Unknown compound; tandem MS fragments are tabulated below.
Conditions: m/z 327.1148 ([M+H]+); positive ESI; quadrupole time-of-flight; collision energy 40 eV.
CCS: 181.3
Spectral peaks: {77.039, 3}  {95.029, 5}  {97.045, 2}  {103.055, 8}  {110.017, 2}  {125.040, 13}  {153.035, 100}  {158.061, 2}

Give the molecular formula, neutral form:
C18H15FN2O3
Annotated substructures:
amide, methoxy, benzene ring, aryl fluoride
Elucidated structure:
COc1ccc(C(=O)NCc2ncc(-c3ccccc3)o2)cc1F
Record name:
3-fluoro-4-methoxy-N-[(5-phenyl-1,3-oxazol-2-yl)methyl]benzamide
